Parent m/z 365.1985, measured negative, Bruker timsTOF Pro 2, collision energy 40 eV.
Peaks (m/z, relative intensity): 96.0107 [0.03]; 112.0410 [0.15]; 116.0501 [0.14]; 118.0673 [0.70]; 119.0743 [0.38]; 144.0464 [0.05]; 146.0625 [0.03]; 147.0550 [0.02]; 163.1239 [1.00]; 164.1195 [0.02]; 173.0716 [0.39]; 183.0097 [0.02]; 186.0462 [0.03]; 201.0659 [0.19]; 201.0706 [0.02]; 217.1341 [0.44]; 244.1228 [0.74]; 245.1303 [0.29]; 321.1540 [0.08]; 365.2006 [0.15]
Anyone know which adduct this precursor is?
[M-H]-
Give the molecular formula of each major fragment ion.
245.1303 C14H17N2O2-, 244.1228 C14H16N2O2-, 217.1341 C13H17N2O-, 201.0659 C11H9N2O2-, 173.0716 C10H9N2O-, 163.1239 C10H15N2-, 119.0743 C8H9N-, 118.0673 C8H8N-
Can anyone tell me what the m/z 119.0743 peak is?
C8H9N-
Molecular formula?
C21H26N4O2
Notes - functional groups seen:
amide; lactam; tertiary amine; benzene ring; pyridine
Annotated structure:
Cc1cc(CN(C)C)cc(NC(=O)C2CC(=O)N(C)C2c2cccnc2)c1
